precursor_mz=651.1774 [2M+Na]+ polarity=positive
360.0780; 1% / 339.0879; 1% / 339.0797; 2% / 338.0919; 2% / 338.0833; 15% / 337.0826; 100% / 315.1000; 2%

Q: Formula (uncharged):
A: C13H18N2O5S
Q: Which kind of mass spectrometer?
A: Bruker timsTOF Pro 2
Q: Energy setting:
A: 40 eV
Q: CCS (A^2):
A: 244.8
